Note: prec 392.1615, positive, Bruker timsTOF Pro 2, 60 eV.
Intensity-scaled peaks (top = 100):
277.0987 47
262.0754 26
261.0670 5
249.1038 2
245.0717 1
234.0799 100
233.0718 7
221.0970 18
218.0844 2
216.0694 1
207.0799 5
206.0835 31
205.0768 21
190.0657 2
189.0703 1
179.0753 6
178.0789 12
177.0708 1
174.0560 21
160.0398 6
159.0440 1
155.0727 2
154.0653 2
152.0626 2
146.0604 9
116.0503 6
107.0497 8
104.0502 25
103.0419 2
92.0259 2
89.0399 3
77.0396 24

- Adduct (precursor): [M+H]+
- Which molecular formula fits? C22H21N3O4
- Fragmentation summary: 277.0987 C17H13N2O2+, 262.0754 C16H10N2O2+, 77.0396 C6H5+
- Please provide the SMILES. COc1cccc(-c2nn(-c3ccccc3)cc2C(=O)N2CCC(C(=O)O)C2)c1
